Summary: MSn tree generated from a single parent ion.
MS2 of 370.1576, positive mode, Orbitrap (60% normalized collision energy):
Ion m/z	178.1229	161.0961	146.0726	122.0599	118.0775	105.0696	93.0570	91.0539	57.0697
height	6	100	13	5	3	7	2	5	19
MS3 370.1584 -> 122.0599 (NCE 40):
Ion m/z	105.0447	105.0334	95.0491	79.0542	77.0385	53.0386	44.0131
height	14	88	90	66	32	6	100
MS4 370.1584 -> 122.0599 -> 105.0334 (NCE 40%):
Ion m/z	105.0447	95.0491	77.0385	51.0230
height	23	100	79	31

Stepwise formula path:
C20H24N3O2S+ -(C13H16N2OS)-> C7H8NO+ -(H3N)-> C7H5O+
- which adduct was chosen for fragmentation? [M+H]+
- Proposed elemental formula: C20H23N3O2S
- Which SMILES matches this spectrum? CC(=O)Nc1ccc(NC(=S)NC(=O)c2ccc(C(C)(C)C)cc2)cc1
- Any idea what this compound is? Tenovin-1
